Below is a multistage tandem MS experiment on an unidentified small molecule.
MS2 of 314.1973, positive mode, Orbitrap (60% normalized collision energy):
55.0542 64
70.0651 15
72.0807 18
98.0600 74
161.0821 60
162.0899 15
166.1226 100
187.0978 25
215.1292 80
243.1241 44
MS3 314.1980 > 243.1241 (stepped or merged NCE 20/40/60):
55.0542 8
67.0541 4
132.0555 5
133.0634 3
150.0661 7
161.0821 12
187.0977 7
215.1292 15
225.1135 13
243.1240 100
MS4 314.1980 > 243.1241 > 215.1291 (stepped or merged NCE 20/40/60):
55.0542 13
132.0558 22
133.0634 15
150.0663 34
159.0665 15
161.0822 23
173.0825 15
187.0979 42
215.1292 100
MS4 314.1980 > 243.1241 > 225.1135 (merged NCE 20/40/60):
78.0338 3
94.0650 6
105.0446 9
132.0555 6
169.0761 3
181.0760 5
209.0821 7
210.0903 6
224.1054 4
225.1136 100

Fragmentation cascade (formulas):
C17H24N5O+ -(C4H9N)-> C13H15N4O+ -(CO)-> C12H15N4+
C17H24N5O+ -(C4H9N)-> C13H15N4O+ -(H2O)-> C13H13N4+
{"adduct": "[M+H]+", "formula": "C17H23N5O", "smiles": "Cn1ncc2c(N3CCC(C(=O)N4CCCC4)CC3)ccnc21", "name": "1-{1-methyl-1H-pyrazolo[3,4-b]pyridin-4-yl}-4-(pyrrolidine-1-carbonyl)piperidine"}
